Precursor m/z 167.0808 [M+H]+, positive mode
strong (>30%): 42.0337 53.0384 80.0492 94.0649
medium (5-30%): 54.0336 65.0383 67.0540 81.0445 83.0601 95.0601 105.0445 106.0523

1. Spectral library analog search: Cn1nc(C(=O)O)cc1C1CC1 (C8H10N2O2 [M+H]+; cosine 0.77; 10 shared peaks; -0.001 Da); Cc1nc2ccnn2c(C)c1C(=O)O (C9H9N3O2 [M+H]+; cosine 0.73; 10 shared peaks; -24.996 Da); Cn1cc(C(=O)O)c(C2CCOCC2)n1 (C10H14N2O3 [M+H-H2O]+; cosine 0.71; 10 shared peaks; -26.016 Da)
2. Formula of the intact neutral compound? C8H10N2O2
3. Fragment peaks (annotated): 106.0523 C6H6N2+; 105.0445 C6H5N2+; 95.0601 C5H7N2+; 83.0601 C4H7N2+; 81.0445 C4H5N2+
4. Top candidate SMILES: Cn1cc(C(=O)O)c(C2CC2)n1
5. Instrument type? Orbitrap ID-X
6. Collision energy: NCE 60%
